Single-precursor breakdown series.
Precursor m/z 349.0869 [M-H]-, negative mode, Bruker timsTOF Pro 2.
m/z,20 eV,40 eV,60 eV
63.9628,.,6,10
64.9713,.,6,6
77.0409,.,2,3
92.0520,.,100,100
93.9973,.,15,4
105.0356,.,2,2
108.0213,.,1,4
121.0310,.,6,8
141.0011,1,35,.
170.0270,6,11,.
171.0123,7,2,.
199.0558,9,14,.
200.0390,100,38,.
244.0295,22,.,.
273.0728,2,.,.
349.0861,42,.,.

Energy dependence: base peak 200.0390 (C8H10NO3S-) at low CE -> 92.0520 (C6H6N-) at high CE.
{"formula": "C16H18N2O5S", "name": "4-methoxy-3-{methyl[2-(pyridin-2-yl)ethyl]sulfamoyl}benzoic acid", "smiles": "COc1ccc(C(=O)O)cc1S(=O)(=O)N(C)CCc1ccccn1"}
